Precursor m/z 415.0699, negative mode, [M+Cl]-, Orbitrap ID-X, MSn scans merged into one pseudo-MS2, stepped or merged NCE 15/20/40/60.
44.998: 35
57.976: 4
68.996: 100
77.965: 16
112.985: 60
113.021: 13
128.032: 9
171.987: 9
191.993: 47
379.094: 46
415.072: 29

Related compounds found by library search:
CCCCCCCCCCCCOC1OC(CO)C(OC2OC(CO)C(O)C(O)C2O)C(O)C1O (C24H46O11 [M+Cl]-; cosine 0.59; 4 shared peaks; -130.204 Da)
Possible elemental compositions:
C18H18F2N2O3S (-0.3 ppm), C14H17N6O5P (+1.8 ppm), C20H22ClFO2S (-2.1 ppm), C13H18F6N2O2S (+3.1 ppm), C14H21ClN2O8 (+4.9 ppm); 81 CHNOPSFCl formulas within 5 ppm
State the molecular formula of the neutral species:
C18H18F2N2O3S
What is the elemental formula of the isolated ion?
C18H18ClF2N2O3S-
Can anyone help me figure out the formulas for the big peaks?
379.094 C18H17F2N2O3S-; 191.993 C6H4F2NO2S-; 171.987 C6H3FNO2S-; 113.021 C6H3F2-; 77.965 NO2S-; 57.976 CNS-
What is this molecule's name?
1-(2,3-difluorobenzenesulfonyl)-N-phenylpiperidine-4-carboxamide
Structure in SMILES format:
N(C(=O)C1CCN(S(=O)(=O)c2cccc(F)c2F)CC1)c1ccccc1
